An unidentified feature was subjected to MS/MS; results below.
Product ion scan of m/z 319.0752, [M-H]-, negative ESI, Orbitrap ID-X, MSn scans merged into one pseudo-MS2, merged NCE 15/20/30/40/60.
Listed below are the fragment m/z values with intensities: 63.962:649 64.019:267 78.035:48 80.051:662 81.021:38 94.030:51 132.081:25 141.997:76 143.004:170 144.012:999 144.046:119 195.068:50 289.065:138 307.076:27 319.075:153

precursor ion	C15H15N2O4S-
fragments	289.065 C14H13N2O3S-, 144.012 C5H6NO2S-, 143.004 C5H5NO2S-, 141.997 C5H4NO2S-, 94.030 C5H4NO-, 80.051 C5H6N-, 64.019 C4H2N-, 63.962 O2S-
formula	C15H16N2O4S
name	1-methyl-4-(1,2,3,4-tetrahydroquinoline-1-sulfonyl)-1H-pyrrole-2-carboxylic acid
smiles	Cn1cc(S(=O)(=O)N2CCCc3ccccc32)cc1C(=O)O
